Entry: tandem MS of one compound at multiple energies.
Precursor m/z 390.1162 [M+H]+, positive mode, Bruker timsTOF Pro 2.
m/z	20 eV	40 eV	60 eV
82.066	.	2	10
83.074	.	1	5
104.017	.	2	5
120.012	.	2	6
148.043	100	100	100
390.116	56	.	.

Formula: C15H23N3O5S2
Smiles: Cc1ccc(NC(=O)CN2CCS(=O)(=O)CC2)cc1S(=O)(=O)N(C)C
